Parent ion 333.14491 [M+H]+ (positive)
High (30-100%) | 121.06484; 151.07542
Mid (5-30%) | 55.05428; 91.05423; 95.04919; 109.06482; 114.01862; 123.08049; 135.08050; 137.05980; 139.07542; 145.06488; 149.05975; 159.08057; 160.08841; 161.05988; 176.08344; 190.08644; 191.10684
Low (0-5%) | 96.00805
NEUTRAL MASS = 332.1372
CANDIDATE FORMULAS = C16H26FO2PS (+0.4 ppm), C10H20N8O3S (-0.8 ppm), C17H20N2O5 (+1.2 ppm), C15H22F2N2O2S (+1.9 ppm), C14H27ClF2O2S (-3.6 ppm); 31 CHNOPSFCl formulas within 5 ppm
FORMULA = C17H20N2O5
FRAGMENTS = 191.10684 C12H15O2+, 151.07542 C9H11O2+, 139.07542 C8H11O2+, 121.06484 C8H9O+, 91.05423 C7H7+
DIAGNOSTIC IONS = 91.05423 = benzyl/tropylium
SMILES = COc1ccc(OC)c(C2CCCN2Cc2nc(C(=O)O)co2)c1
INSTRUMENT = Orbitrap ID-X
COLLISION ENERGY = 60% (normalized)
